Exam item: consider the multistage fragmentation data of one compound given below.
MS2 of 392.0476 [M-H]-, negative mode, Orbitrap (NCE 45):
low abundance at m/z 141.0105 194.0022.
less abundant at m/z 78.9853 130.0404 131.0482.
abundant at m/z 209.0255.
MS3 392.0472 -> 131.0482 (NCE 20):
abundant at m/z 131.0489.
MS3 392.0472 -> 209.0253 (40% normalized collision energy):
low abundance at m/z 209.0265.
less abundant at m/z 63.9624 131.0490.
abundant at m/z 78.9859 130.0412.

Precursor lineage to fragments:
C17H15ClN3O4S- -(C10H10ClO4S)-> C7H5N3-
Proposed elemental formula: C17H16ClN3O4S. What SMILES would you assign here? Cc1cc(Cl)ccc1OCc1nc(-c2ccc(NS(C)(=O)=O)cc2)no1. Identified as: N-(4-{5-[(4-chloro-2-methylphenoxy)methyl]-1,2,4-oxadiazol-3-yl}phenyl)methanesulfonamide.
